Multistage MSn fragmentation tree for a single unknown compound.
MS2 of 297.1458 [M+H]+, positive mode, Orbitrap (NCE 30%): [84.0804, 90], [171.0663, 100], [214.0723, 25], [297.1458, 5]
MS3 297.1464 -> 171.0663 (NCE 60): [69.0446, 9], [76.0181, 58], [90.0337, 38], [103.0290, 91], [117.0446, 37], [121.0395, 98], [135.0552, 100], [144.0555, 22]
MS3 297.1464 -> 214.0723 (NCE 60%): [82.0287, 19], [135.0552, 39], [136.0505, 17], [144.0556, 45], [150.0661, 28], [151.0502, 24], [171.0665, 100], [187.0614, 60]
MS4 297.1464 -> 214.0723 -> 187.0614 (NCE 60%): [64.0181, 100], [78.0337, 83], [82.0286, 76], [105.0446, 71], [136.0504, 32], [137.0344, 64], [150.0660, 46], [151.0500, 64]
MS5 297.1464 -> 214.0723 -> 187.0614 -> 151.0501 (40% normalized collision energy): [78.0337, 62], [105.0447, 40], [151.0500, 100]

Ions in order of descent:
C15H17N6O+ -(C6H10N2O)-> C9H7N4+
C15H17N6O+ -(C5H9N)-> C10H8N5O+ -(CHN)-> C9H7N4O+
{"formula": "C15H16N6O", "smiles": "CN1CCCC1c1nc(-c2ccnc(-n3ccnc3)c2)no1"}
